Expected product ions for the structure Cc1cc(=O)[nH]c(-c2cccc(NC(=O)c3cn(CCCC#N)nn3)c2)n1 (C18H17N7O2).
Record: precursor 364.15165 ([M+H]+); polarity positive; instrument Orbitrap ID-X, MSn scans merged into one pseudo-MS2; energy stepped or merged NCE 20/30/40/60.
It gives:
mz: 67.01776, 68.04938, 84.04431, 153.06574, 159.05522, 228.07679, 235.09784, 242.09234, 252.07668, 253.10837, 318.13476, 364.15108
Intensity: 23, 19, 67, 47, 22, 18, 23, 49, 100, 38, 31, 54
